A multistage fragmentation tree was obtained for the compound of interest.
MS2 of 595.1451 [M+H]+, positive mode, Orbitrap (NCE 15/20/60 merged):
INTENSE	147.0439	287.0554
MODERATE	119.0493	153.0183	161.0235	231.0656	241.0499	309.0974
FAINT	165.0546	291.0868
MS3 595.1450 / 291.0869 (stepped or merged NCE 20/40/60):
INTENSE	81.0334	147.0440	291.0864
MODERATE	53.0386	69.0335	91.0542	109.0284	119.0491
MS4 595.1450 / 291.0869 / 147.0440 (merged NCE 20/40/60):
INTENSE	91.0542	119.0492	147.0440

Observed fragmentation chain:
C30H27O13+, minus C15H12O7 gives C15H15O6+, minus C6H8O4 gives C9H7O2+
- Formula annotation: C30H26O13
- Predicted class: Flavonoid glycosides
- Report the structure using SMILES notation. O=C(C=Cc1ccc(O)cc1)OCC1OC(Oc2ccc3c(=O)cc(-c4ccc(O)c(O)c4)oc3c2O)C(O)C(O)C1O
